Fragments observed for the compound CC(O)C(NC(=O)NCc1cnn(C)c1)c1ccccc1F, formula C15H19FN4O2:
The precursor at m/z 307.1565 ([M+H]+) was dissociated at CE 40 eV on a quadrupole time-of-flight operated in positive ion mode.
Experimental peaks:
83.0611 [69] <C4H7N2+>;
95.0623 [100];
111.0626 [28];
133.0648 [25] <C9H9O+>;
152.0885 [17] <C9H11FN+>;
153.0682 [28];
153.0721 [21] <C9H10FO+>
